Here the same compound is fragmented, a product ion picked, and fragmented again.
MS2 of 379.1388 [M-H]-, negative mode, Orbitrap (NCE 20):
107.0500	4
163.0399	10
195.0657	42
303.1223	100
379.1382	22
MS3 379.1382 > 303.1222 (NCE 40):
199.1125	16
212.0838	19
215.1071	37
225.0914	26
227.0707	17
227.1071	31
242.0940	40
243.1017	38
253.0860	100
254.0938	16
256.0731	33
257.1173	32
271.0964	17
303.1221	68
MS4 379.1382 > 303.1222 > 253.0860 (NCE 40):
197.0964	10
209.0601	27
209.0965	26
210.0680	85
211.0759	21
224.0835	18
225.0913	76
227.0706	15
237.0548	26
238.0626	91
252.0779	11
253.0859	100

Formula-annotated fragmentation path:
C19H23O8- -(C2H4O3)-> C17H19O5- -(CH6O2)-> C16H13O3-
{"formula": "C19H24O8", "smiles": "COC(=O)c1c(C)cc(OC2=C(C)C(=O)C(O)C(C)(OC)C2O)c(C)c1O"}
